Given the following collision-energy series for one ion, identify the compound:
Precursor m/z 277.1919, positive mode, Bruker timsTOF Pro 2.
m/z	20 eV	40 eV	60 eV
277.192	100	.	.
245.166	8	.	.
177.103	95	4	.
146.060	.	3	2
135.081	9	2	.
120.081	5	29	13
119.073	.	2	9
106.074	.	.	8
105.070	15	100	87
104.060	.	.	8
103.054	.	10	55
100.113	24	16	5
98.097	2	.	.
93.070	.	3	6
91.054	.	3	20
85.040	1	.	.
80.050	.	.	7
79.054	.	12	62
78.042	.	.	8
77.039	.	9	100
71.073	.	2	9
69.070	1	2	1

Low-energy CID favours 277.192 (C16H25N2O2+), whereas high-energy CID favours 77.039 (C6H5+).
Adduct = [M+H]+
Formula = C16H24N2O2
Smiles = COCc1cccc(CNC(=O)N(C)C(C)C2CC2)c1
